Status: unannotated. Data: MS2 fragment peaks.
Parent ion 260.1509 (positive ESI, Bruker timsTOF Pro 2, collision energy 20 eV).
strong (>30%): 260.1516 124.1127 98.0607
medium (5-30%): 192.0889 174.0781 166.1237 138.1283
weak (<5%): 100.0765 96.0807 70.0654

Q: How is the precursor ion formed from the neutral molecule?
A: [M+H]+
Q: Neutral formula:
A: C13H17N5O
Q: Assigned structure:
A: N#Cc1ncn(CC(=O)N(C2CCCC2)C2CC2)n1
